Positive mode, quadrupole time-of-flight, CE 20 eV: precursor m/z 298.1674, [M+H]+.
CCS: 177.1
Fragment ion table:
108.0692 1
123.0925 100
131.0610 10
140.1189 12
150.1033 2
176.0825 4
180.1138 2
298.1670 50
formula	C16H19N5O
smiles	C(C)(C)C(NC(=O)CNc1ccc(C#N)cc1)c1ncc[nH]1
